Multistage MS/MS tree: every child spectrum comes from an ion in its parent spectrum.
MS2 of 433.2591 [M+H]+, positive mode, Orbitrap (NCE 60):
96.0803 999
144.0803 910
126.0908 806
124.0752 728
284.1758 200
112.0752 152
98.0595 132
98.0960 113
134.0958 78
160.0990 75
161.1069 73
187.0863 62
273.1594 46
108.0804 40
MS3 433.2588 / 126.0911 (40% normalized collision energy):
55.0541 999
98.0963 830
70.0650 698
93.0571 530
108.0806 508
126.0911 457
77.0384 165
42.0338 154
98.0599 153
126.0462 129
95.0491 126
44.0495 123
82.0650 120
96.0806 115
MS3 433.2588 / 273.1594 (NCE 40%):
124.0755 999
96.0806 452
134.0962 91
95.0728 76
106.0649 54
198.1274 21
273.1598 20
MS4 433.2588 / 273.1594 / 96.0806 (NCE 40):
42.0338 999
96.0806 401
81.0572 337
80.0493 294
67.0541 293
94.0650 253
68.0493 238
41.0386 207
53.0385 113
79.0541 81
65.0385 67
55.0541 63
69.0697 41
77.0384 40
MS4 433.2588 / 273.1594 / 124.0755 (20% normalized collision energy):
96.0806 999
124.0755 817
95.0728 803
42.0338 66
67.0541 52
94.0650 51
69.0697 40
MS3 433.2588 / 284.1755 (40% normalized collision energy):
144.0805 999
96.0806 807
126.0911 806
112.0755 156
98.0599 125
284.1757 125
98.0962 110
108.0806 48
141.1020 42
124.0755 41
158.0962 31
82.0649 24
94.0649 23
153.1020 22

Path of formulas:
C26H33N4O2+, minus C19H21N3O gives C7H12NO+
C26H33N4O2+, minus C10H12N2 gives C16H21N2O2+, minus C10H11NO2 gives C6H10N+
C26H33N4O2+, minus C10H12N2 gives C16H21N2O2+, minus C9H11NO gives C7H10NO+
C26H33N4O2+, minus C9H11NO gives C17H22N3O+
Question: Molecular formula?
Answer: C26H32N4O2
Question: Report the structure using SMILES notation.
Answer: Cc1cc(C)cc(NC(=O)CN2CCC(C(=O)NCCc3c[nH]c4ccccc34)CC2)c1
